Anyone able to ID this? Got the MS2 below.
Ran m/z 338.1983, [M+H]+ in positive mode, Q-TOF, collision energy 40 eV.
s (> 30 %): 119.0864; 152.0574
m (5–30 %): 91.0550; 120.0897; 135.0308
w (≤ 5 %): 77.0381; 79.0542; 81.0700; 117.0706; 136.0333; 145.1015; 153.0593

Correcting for [M+H]+, the parent compound comes out at 338.1983 - 1.0073 = 337.1910 Da.
How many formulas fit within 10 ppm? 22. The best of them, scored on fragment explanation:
C16H24FN5O2 -1.1 ppm, 100%
C19H23N5O +2.3 ppm, 100%
C17H28N3O2P -2.6 ppm, 100%
C16H27N5OS -7.7 ppm, 98%
Parsimony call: C19H23N5O (+2.3 ppm, RDBE 11) beats C16H24FN5O2, which covers the fragments equally but needs more heteroatom kinds.
Explained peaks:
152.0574 C5H6N5O+, loss of C14H18
135.0308 C5H3N4O+, loss of C14H21N
119.0864 C9H11+, loss of C10H13N5O
91.0550 C7H7+, loss of C12H17N5O
Structural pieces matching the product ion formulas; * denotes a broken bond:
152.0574 *Nc1nc2[nH]ncc2c(=O)[nH]1
135.0308 *c1nc2[nH]ncc2c(=O)[nH]1
The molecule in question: 6-({[1-(2,4-dimethylphenyl)cyclopentyl]methyl}amino)-1H,4H,7H-pyrazolo[3,4-d]pyrimidin-4-one (C19H23N5O), SMILES Cc1ccc(C2(CNc3nc4[nH]ncc4c(=O)[nH]3)CCCC2)c(C)c1.
